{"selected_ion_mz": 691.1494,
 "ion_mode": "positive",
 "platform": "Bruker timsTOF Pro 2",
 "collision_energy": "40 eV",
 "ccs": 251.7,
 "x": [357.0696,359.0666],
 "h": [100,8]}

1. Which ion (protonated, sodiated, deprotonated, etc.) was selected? [2M+Na]+
2. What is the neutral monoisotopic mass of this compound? 334.0799
3. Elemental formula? C13H16F2N2O4S
